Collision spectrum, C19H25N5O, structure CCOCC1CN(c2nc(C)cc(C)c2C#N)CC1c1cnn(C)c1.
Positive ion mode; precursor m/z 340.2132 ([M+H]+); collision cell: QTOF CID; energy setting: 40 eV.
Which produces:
- Major (> 30 %): 160.0877 [C9H10N3+]
- Moderate (5–30 %): 95.0610 [C5H7N2+] 121.0769 [C7H9N2+] 131.0614 [C8H7N2+] 133.0767 [C8H9N2+] 135.0928 [C8H11N2+] 147.0927 [C9H11N2+] 181.1347 [C10H17N2O+] 212.1182 [C13H14N3+] 252.1253 [C14H14N5+] 253.1327
- Minor (≤ 5 %): 94.0657 [C6H8N+] 104.0502 [C7H6N+] 106.0660 [C7H8N+] 132.0690 [C8H8N2+] 147.0799 148.0898 [C8H10N3+] 186.1038 [C11H12N3+]
